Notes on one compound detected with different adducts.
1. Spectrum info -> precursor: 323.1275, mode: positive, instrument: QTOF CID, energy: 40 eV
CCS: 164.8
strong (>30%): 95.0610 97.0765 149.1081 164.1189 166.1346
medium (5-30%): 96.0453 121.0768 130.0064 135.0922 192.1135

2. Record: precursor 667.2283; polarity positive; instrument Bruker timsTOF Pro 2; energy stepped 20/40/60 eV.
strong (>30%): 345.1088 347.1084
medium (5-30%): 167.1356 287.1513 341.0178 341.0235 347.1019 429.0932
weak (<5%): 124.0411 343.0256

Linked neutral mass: 322.1202 from 323.1275 as [M+H]+, 322.1195 from 667.2283 as [2M+Na]+
FORMULA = C15H19ClN4O2
FRAGMENTS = from the [M+H]+ precursor, 166.1346 C9H16N3+; 164.1189 C9H14N3+; 149.1081 C9H13N2+; 97.0765 C5H9N2+; 95.0610 C5H7N2+
SMILES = Cc1noc(Cl)c1CC(=O)N1CCCC(c2ccn(C)n2)C1
